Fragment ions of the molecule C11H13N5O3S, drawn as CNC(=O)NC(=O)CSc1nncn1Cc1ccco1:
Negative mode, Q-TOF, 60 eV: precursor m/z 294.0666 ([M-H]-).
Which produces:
148.052 387 | 139.990 171 | 112.982 523 | 99.997 432 | 98.988 999
